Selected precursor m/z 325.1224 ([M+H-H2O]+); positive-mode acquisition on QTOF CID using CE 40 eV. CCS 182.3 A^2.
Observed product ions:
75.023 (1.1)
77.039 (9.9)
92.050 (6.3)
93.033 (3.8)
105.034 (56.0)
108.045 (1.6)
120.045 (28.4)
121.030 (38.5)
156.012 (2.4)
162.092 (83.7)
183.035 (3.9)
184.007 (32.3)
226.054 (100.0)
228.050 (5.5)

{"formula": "C15H22N2O5S", "rdbe": "6", "groups": "carboxylic acid, amide, sulfonamide, benzene ring", "name": "2,2-dimethyl-3-({4-[(propan-2-yl)sulfamoyl]phenyl}formamido)propanoic acid", "smiles": "CC(C)NS(=O)(=O)c1ccc(C(=O)NCC(C)(C)C(=O)O)cc1"}
